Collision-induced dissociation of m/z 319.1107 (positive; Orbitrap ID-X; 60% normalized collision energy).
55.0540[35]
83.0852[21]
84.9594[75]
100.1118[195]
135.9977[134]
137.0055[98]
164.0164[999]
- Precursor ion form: [M+H]+
- Which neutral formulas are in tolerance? C16H18N2O3S (-1.2 ppm), C17H11FN6 (+1.6 ppm), C16H21ClF2S (+4.3 ppm); 35 CHNOPSFCl formulas within 5 ppm
- State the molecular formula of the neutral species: C16H18N2O3S
- Fragment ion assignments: 164.0164 C8H6NOS+, 100.1118 C6H14N+, 55.0540 C4H7+
- Proposed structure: c1ccc2c(=O)n(CC(=O)N3CCCCC3C)c(=O)sc2c1
